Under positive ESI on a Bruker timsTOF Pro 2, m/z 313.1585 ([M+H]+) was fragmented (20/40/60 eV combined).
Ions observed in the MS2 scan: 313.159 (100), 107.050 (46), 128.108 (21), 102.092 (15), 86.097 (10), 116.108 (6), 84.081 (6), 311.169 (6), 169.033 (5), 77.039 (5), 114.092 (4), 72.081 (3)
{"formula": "C15H24N2O3S", "fragments": "169.033 C8H9O2S+; 128.108 C7H14NO+; 116.108 C6H14NO+; 114.092 C6H12NO+; 102.092 C5H12NO+; 86.097 C5H12N+; 84.081 C5H10N+; 77.039 C6H5+", "rdbe": "5", "smiles": "CCN1CCOC(CNCc2ccc(S(C)(=O)=O)cc2)C1"}
